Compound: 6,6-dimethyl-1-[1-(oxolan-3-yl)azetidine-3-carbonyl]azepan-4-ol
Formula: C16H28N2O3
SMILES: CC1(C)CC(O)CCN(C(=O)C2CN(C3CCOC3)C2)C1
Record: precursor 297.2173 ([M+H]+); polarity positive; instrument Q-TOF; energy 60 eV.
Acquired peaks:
**m (5-30%)** 67.054,69.032,70.066,82.065,84.046,93.058,94.065,100.076,124.114
**s (above 30% of base peak)** 72.081,92.050,126.129
CCS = 175.5
